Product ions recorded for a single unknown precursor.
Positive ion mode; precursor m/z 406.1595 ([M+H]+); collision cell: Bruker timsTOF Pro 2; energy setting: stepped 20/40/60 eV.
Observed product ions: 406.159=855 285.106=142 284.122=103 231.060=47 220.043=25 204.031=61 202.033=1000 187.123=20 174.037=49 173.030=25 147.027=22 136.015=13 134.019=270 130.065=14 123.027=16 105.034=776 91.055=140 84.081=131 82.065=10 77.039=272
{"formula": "C23H23N3O2S", "smiles": "O=C(NC1CCN(C(=O)c2csc(Cc3ccccc3)n2)CC1)c1ccccc1"}
